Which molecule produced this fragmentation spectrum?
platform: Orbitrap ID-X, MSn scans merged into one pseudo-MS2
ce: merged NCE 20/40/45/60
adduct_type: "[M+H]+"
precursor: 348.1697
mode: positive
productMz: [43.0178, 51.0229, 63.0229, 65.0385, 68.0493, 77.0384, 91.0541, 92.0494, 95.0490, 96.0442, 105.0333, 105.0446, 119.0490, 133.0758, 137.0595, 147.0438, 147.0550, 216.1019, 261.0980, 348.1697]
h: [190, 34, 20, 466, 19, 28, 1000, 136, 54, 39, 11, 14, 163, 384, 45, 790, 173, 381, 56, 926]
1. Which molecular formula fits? C21H21N3O2
2. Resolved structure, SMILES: CC(=O)c1ccc(C(=O)N2CCC(n3c(C)nc4ccccc43)C2)cc1
